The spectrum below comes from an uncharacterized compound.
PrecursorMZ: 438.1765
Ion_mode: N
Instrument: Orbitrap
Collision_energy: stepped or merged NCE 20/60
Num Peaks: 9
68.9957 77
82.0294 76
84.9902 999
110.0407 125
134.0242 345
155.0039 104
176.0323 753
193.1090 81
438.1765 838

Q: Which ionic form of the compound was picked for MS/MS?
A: [M-H]-
Q: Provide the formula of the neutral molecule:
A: C20H24F3N5O3
Q: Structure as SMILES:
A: Cn1nc(C2CCN(CC(=O)Nc3ccc(OC(F)(F)F)cc3)CC2)n(C2CC2)c1=O
